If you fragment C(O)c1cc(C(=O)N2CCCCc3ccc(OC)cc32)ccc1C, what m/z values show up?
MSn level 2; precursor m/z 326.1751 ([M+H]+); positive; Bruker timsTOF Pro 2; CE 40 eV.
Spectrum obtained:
mass | RA (%)
----- | -----
161.0964 | 4
149.0600 | 100
135.0809 | 51
133.0650 | 4
131.0496 | 25
121.0658 | 7
119.0492 | 3
105.0702 | 6
103.0549 | 18
91.0547 | 4
77.0392 | 7
